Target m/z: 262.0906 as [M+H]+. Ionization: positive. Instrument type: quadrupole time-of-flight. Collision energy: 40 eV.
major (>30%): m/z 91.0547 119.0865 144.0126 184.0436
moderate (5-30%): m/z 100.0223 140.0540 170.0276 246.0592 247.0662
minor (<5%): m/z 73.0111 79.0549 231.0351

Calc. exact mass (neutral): 261.0823
Molecular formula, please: C14H15NO2S
Formula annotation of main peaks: 246.0592 C13H12NO2S+; 184.0436 C8H10NO2S+; 144.0126 C5H6NO2S+; 119.0865 C9H11+; 100.0223 C4H6NS+
Neutral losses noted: C6H6 (benzene) to 184.0436
What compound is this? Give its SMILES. c1ccc(C(C)(C)c2nc(C)c(C(=O)O)s2)cc1
